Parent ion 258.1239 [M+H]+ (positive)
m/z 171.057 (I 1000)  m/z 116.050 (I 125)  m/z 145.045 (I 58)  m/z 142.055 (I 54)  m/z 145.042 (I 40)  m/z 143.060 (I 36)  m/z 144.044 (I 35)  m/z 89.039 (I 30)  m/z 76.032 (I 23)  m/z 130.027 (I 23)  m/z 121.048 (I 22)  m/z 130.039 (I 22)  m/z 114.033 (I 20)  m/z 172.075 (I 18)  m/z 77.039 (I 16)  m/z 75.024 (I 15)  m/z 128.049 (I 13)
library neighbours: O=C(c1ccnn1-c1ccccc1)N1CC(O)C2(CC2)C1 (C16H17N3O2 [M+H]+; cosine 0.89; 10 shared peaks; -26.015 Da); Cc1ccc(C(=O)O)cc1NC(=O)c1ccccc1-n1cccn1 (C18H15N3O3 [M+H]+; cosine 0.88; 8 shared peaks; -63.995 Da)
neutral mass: 257.1164
formula: C14H15N3O2
fragments: 171.057 C10H7N2O+; 144.044 C9H6NO+; 143.060 C9H7N2+; 142.055 C9H6N2+; 116.050 C8H6N+
smiles: O=C(c1ccccc1-n1cccn1)N1CCOCC1
instrument: Bruker timsTOF Pro 2
collision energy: 20/40/60 eV combined
ccs: 153.3
